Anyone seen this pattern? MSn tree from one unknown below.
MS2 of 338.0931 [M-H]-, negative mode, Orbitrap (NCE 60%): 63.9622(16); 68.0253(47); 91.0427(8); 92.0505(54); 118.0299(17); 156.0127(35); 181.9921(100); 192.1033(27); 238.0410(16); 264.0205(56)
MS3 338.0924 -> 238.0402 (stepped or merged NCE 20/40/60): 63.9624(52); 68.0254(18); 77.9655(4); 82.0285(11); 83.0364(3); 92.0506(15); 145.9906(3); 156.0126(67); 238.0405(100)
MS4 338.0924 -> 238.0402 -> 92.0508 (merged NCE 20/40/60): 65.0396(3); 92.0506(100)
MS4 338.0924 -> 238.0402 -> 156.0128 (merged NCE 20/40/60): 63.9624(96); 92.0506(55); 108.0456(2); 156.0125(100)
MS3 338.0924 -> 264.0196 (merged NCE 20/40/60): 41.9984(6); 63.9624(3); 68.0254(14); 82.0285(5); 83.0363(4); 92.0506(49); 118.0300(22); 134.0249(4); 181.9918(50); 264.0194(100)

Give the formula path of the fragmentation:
C13H16N5O4S- -(C5H8O2)-> C8H8N5O2S- -(C2H2N4O2S)-> C6H6N-
C13H16N5O4S- -(C5H8O2)-> C8H8N5O2S- -(C2H2N4)-> C6H6NO2S-
C13H16N5O4S- -(C4H10O)-> C9H6N5O3S-
1. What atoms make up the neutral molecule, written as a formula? C13H17N5O4S
2. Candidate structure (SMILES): CCCCOC(=O)Nc1ccc(S(=O)(=O)Nn2cnnc2)cc1
